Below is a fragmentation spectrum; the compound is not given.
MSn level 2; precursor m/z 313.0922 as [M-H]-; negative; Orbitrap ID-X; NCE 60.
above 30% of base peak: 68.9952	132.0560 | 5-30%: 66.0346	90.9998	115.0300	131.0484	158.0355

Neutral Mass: 314.0991
Precursor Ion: C13H12F3N4O2-
Fragments: 158.0355 C8H4N3O-; 132.0560 C7H6N3-; 131.0484 C7H5N3-; 115.0300 C7H3N2-; 90.9998 C3HF2O-; 68.9952 CF3-; 66.0346 C4H4N-
Formula: C13H13F3N4O2
Smiles: Nc1ccn2ncc(C(=O)N3CCOC(C(F)(F)F)C3)c2c1
